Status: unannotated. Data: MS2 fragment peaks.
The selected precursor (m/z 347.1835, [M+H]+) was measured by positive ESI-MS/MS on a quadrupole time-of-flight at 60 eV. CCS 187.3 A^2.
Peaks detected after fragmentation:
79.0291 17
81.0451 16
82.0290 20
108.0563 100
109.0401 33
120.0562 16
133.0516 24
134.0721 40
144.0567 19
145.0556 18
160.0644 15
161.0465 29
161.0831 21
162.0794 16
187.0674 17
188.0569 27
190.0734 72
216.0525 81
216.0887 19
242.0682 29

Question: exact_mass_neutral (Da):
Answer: 346.1753
Question: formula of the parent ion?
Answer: C16H23N6O3+
Question: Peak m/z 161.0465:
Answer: C7H5N4O+
Question: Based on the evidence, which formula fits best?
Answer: C16H22N6O3
Question: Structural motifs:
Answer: methoxy; imidazole; pyrazole; pyrimidine
Question: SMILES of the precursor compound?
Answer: CCCCn1c(=O)[nH]c(=O)c2c1nc(-c1ccnn1C)n2CCOC
